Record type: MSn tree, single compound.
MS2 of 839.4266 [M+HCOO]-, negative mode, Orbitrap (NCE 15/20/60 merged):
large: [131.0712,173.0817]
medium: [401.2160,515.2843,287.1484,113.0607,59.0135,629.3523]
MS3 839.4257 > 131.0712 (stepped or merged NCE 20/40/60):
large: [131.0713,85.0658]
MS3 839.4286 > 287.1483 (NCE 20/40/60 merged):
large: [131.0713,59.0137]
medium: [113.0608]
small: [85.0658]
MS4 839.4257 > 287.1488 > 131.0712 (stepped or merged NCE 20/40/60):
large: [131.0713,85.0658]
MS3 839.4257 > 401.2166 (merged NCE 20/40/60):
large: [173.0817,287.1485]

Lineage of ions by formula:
C39H67O19- -(C33H56O16)-> C6H11O3-
C39H67O19- -(C25H44O13)-> C14H23O6- -(C8H12O3)-> C6H11O3-
C39H67O19- -(C19H34O11)-> C20H33O8-
Formula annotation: C38H66O17
Give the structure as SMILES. CCC(C)C(OC(C)=O)C(=O)OC(C(=O)OC(C(=O)OC(C(=O)OC(C(=O)OCC(O)C(O)C(O)C(O)CO)C(C)CC)C(C)CC)C(C)CC)C(C)CC
